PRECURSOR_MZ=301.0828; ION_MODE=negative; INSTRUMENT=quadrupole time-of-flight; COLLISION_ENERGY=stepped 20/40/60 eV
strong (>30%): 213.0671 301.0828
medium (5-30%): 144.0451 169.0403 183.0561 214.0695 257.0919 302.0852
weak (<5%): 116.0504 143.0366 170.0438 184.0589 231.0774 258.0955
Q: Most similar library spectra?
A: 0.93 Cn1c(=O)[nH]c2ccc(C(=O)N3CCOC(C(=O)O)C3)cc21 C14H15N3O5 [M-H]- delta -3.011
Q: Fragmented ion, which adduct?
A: [M-H]-
Q: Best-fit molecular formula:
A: C15H14N2O5
Q: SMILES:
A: O=C(O)C1CN(C(=O)c2cc(O)nc3ccccc23)CCO1
